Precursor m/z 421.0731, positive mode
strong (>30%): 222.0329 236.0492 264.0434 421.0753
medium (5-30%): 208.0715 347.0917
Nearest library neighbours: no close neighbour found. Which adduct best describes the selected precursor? [M+H]+. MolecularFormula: C18H17ClN4O4S. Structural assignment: COc1ccc(Cl)cc1NC(=O)CSc1ccnc2c1c(=O)n(C)c(=O)n2C. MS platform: Orbitrap ID-X. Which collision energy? NCE 20%.
